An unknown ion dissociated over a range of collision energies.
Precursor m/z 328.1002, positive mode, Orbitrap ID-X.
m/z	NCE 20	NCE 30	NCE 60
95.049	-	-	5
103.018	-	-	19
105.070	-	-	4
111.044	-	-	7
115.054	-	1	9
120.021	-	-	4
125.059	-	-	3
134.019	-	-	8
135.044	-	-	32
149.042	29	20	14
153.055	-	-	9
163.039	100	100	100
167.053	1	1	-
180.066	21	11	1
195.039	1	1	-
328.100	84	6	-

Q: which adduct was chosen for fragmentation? [M+H-H2O]+. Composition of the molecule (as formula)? C18H19NO4S. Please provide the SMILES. COC(=O)c1ccc(C(=O)NCC2(O)CCCc3sccc32)cc1.
